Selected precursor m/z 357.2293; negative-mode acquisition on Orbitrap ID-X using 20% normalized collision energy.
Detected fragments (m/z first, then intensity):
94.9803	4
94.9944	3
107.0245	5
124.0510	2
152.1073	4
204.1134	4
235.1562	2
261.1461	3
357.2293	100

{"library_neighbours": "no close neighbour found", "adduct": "[M-H]-", "formula": "C20H30N4O2", "fragments": "204.1134 C11H14N3O-, 152.1073 C9H14NO-, 107.0245 C5H3N2O-", "smiles": "C1CC(N(C)C(=O)C2CC3(CCC3)C2)CCN(C(=O)Cc2ccn[nH]2)C1"}
